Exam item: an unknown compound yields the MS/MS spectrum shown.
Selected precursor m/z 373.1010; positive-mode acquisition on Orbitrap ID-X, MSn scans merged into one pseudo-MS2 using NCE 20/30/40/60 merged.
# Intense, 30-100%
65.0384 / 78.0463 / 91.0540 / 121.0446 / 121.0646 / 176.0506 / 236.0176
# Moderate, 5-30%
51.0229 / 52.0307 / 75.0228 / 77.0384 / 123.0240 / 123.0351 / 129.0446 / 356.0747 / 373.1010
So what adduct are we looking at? [M+H]+. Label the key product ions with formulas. 356.0747 C19H15FNO3S+, 236.0176 C11H7FNO2S+, 121.0646 C8H9O+, 91.0540 C7H7+, 78.0463 C6H6+, 77.0384 C6H5+, 75.0228 C6H3+, 65.0384 C5H5+. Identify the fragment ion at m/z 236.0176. C11H7FNO2S+. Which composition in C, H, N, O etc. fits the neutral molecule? C19H17FN2O3S. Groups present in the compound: amide; methoxy; thioether; benzene ring; aryl fluoride. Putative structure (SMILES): COc1cccc(CNC(=O)CSc2ncc(-c3ccc(F)cc3)o2)c1.
